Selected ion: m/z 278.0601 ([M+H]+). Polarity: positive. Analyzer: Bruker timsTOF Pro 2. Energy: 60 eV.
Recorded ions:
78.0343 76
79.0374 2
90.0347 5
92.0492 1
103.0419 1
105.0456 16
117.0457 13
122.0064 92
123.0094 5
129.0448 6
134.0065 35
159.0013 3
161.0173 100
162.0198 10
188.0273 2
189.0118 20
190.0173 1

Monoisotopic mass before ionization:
277.0521
Formulas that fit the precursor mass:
C9H12FN3O4S (-1.6 ppm), C12H11N3O3S (+2.6 ppm), C15H7F4N (+4.9 ppm), C9H9F2N3O5 (+6.5 ppm); 44 CHNOPSFCl formulas within 10 ppm
Empirical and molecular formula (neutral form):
C12H11N3O3S
Elemental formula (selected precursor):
C12H12N3O3S+
Interpreted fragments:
189.0118 C9H5N2OS+, 161.0173 C8H5N2S+, 78.0343 C5H4N+
In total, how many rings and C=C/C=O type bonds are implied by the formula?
9
Name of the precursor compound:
3-{[2-(pyridin-2-yl)-1,3-thiazol-4-yl]formamido}propanoic acid
Deduced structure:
O=C(O)CCNC(=O)c1csc(-c2ccccn2)n1
